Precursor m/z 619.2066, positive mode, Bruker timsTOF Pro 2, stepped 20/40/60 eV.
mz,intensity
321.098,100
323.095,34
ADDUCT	[2M+Na]+
FORMULA	C14H19ClN2O3
